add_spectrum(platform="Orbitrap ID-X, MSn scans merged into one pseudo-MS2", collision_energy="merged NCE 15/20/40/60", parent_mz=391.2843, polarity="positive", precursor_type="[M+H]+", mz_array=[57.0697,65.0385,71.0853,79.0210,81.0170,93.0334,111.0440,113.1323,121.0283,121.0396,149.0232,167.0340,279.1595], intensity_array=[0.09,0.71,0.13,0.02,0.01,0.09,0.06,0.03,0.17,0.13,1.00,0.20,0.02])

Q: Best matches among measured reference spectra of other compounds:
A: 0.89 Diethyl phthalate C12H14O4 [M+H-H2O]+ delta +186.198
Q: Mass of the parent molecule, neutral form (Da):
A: 390.2770
Q: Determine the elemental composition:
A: C24H38O4
Q: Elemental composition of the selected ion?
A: C24H39O4+
Q: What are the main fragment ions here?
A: 167.0340 C8H7O4+; 149.0232 C8H5O3+; 121.0283 C7H5O2+; 111.0440 C6H7O2+; 93.0334 C6H5O+; 71.0853 C5H11+; 65.0385 C5H5+; 57.0697 C4H9+
Q: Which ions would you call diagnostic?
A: 57.0697 = butyl cation
Q: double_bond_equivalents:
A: 6
Q: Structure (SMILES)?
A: CCCCCCCCOC(=O)c1ccccc1C(=O)OCCCCCCCC
Q: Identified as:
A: Dioctyl phthalate
